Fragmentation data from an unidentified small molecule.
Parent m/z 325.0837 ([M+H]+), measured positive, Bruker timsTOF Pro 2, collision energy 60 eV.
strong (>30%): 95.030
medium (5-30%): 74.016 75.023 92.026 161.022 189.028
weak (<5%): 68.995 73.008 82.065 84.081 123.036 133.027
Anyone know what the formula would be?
C12H15F3N2O3S
Which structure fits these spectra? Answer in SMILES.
NCC1CCCN1S(=O)(=O)c1cccc(OC(F)(F)F)c1
